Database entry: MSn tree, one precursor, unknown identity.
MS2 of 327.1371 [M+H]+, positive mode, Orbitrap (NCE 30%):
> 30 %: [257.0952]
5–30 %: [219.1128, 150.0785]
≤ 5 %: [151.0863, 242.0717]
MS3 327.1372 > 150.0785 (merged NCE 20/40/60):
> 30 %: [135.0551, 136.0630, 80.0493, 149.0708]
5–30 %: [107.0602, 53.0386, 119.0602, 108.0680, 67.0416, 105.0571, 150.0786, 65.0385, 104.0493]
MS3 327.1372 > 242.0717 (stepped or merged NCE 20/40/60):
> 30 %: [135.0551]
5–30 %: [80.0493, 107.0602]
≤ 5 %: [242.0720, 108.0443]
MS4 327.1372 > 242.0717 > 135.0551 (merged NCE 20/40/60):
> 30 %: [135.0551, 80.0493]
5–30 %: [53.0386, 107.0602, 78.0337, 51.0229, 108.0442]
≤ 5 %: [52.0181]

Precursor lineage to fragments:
C15H23N2O4S+ -(C7H13O3S)-> C8H10N2O+
C15H23N2O4S+ -(C5H9O)-> C10H14N2O3S+ -(C3H7O2S)-> C7H7N2O+
1. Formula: C15H22N2O4S
2. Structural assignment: CC(C)S(=O)(=O)Nc1ccc2c(c1)OCC(C)(C)C(=O)N2C
